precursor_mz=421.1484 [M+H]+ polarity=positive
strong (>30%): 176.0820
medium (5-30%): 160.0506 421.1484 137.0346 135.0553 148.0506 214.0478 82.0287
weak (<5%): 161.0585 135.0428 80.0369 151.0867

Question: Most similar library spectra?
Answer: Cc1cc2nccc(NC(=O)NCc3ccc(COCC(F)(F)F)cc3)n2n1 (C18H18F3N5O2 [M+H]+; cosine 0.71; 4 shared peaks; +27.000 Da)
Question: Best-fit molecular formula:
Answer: C20H19F3N4O3
Question: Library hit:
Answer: DGAT1-IN-3
Question: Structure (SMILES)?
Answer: c1(N(C)CCOC)ccc(NC(=O)c2nc(-c3ccccc3)oc2C(F)(F)F)cn1
Question: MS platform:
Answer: Orbitrap ID-X, MSn scans merged into one pseudo-MS2
Question: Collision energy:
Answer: NCE 20/40/45/60 merged
